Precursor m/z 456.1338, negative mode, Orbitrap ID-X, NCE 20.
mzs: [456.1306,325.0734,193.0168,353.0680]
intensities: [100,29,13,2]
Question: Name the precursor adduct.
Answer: [M-H]-
Question: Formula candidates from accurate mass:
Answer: C23H24ClN3O5 (+1.4 ppm), C20H26F2N3O3PS (+2.2 ppm), C16H26F3N5O3S2 (-4.0 ppm); 134 CHNOPSFCl formulas within 5 ppm
Question: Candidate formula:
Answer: C23H24ClN3O5
Question: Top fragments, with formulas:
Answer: 325.0734 C18H14ClN2O2-, 193.0168 C9H6ClN2O-
Question: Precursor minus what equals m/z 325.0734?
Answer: C5H9NO3
Question: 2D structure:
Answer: O=C(NC(Cc1ccccc1)C(O)C(=O)N1CC(O)C(O)C1)c1cc2cc(Cl)ccc2[nH]1
Question: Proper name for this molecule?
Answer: Ingliforib
